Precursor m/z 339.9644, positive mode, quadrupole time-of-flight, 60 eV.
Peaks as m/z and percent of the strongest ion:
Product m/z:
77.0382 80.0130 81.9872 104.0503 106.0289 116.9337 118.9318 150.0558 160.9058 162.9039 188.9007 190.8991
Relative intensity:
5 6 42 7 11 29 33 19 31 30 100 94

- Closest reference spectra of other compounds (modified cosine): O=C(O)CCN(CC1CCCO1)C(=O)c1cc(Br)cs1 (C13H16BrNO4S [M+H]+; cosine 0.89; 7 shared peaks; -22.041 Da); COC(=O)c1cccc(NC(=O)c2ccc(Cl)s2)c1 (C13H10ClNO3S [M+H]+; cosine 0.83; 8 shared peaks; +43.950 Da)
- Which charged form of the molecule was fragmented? [M+H]+
- What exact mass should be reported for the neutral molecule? 338.9565
- What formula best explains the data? C13H10BrNO3S
- Key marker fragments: 77.0382 = phenyl
- Compound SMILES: O=C(Nc1ccc2c(c1)OCCO2)c1ccc(Br)s1
